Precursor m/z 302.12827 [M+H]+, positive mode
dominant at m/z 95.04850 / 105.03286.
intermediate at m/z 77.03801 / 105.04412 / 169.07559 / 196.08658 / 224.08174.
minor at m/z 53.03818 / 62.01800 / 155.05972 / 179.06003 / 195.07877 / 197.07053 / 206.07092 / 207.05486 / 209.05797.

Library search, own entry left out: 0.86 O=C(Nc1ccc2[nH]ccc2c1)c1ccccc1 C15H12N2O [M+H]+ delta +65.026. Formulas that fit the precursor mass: C9H13F2N9O (-0.4 ppm), C19H15N3O (-1.7 ppm), C12H12FN9 (+3.4 ppm), C10H23NO7S (+4.9 ppm); 16 CHNOPSFCl formulas within 5 ppm. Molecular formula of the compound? C19H15N3O. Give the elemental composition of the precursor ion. C19H16N3O+. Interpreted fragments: 224.08174 C13H10N3O+, 105.03286 C7H5O+, 77.03801 C6H5+. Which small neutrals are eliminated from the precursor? C6H6 (benzene) to 224.08174. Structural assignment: Cc1c(C#N)c(N)c(C(=O)c2ccccc2)n1-c1ccccc1. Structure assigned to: 4-amino-5-benzoyl-2-methyl-1-phenyl-1H-pyrrole-3-carbonitrile. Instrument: Orbitrap ID-X. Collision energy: NCE 60%.
